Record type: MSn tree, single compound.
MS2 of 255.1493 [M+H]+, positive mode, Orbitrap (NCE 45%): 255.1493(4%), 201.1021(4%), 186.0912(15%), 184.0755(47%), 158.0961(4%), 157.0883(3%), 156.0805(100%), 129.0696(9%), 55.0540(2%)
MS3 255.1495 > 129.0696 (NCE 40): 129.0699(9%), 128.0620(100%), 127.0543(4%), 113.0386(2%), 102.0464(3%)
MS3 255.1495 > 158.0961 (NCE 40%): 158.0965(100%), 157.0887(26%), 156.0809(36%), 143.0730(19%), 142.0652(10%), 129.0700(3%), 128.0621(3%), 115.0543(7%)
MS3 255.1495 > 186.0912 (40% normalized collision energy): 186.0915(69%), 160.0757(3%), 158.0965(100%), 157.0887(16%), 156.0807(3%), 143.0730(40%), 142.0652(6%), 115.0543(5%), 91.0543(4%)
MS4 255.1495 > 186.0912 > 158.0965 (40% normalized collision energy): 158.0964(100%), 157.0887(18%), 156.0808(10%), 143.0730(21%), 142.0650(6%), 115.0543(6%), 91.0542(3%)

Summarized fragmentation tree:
C16H19N2O+ -(C5H7NO)-> C11H12N+
C16H19N2O+ -(C4H7N)-> C12H12NO+ -(CO)-> C11H12N+
formula: C16H18N2O
smiles: Cc1ccc2nc(C)c(C(=O)NCC3CC3)cc2c1
